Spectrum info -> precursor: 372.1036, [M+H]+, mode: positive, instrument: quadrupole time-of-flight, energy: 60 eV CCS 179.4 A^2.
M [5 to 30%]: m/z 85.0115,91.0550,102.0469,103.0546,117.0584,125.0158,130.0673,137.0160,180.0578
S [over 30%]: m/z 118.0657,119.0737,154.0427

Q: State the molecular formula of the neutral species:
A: C17H22ClNO4S
Q: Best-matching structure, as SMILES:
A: CC1COC(c2cccc(Cl)c2)CN1C(=O)C1CCCCS1(=O)=O
